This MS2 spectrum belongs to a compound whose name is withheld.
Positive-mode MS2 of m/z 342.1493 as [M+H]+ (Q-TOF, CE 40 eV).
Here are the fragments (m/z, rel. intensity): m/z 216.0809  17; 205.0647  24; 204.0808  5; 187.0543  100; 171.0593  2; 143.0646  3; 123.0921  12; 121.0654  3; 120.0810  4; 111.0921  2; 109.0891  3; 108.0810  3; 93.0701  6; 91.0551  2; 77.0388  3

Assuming [M+H]+, what neutral mass results? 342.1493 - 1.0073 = 341.1420 Da.
Elemental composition C15H23N3O4S (+3.2 ppm, RDBE 6), picked from 53 formulas within 10 ppm.
Here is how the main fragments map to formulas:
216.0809 C8H14N3O2S+, loss of C7H10O2
123.0921 C7H11N2+, loss of C8H13NO4S
120.0810 C8H10N+, loss of C7H14N2O4S
109.0891 C7H11N+, loss of C8H13N2O4S
93.0701 C7H9+, loss of C8H15N3O4S
Identification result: 6-{[1-methyl-2-(propan-2-yl)-1H-imidazol-4-yl]sulfonyl}-6-azaspiro[2.5]octane-1-carboxylic acid (C15H23N3O4S) with SMILES CC(C)c1nc(S(=O)(=O)N2CCC3(CC2)CC3C(=O)O)cn1C.
